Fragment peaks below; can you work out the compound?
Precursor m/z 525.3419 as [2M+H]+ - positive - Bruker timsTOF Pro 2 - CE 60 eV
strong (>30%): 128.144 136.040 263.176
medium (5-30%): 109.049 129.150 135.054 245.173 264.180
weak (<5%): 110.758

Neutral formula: C15H22N2O2
Substructure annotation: amide, pyridine
Which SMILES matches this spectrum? CCC1CCCCCN1C(=O)c1cncc(C)c1O
